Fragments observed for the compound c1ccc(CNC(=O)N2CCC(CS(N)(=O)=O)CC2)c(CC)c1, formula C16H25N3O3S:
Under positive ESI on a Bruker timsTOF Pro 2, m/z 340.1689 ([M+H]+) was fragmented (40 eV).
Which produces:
strong (>30%): 98.0970 [C6H12N+] 119.0860 [C9H11+] 179.0855
medium (5-30%): 81.0706 [C6H9+] 82.0659 [C5H8N+] 91.0549 [C7H7+] 117.0704 [C9H9+] 124.0764 [C7H10NO+] 162.0587 [C6H12NO2S+] 205.0648
weak (<5%): 79.0550 [C6H7+] 95.0498 [C6H7O+]
CCS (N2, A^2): 180.2
